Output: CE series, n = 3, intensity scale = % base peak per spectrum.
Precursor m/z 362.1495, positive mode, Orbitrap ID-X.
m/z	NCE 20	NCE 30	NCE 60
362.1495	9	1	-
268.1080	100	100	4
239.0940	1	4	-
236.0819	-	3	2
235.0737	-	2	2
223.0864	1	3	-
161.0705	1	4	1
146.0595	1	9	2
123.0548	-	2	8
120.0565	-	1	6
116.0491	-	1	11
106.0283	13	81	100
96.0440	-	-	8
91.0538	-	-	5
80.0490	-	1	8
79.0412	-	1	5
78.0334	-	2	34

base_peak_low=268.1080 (C15H14N3O2+); base_peak_high=106.0283 (C6H4NO+)
1. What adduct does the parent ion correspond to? [M+H]+
2. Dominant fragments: 268.1080 C15H14N3O2+, 116.0491 C8H6N+, 106.0283 C6H4NO+, 78.0334 C5H4N+
3. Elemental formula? C21H19N3O3
4. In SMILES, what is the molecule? COc1ccc(C=NNC(=O)c2cccnc2)cc1COc1ccccc1
